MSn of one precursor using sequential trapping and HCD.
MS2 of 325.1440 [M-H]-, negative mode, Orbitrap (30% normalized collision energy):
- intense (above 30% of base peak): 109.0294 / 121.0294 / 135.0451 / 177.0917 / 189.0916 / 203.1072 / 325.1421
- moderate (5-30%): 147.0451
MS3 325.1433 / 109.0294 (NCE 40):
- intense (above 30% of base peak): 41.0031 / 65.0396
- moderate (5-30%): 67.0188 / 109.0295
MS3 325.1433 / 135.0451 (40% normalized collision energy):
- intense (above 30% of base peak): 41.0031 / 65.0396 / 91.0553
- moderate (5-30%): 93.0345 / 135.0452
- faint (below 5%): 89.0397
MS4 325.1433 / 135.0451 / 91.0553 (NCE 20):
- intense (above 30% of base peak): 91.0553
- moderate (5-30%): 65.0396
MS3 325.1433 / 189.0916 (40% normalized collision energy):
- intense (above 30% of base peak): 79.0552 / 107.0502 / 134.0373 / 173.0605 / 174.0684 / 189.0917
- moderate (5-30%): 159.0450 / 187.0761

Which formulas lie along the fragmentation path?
C20H21O4-, minus C14H16O2 gives C6H5O2-
C20H21O4-, minus C12H14O2 gives C8H7O2-, minus CO2 gives C7H7-
C20H21O4-, minus C8H8O2 gives C12H13O2-
Question: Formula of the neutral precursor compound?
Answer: C20H22O4
Question: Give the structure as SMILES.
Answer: Oc1ccc2c(c1CC=C(C)C)OCC(c1ccc(O)cc1O)C2
Question: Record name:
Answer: Preglabridin
